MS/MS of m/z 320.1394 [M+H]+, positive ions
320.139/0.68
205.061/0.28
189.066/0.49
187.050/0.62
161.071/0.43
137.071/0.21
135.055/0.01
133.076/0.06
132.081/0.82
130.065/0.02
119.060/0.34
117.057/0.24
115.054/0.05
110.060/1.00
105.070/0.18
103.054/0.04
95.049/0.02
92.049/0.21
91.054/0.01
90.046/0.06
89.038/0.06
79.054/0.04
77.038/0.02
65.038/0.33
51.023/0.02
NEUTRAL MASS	319.1321
CANDIDATE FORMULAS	C19H17N3O2 (+0.1 ppm), C10H19FN7O2P (-0.2 ppm), C9H15F2N9O2 (+1.4 ppm), C16H18FN3O3 (-3.4 ppm); 21 CHNOPSFCl formulas within 5 ppm
FORMULA	C19H17N3O2
FRAGMENTS	189.066 C10H9N2O2+; 187.050 C10H7N2O2+; 161.071 C9H9N2O+; 132.081 C9H10N+; 119.060 C7H7N2+; 117.057 C8H7N+; 105.070 C8H9+; 90.046 C7H6+
SMILES	Cc1ccc2ncc(C(=O)N3CCc4ccccc4C3)c(=O)n2c1
INSTRUMENT	Orbitrap ID-X, MSn scans merged into one pseudo-MS2
COLLISION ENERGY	NCE 20/30/40/60 merged
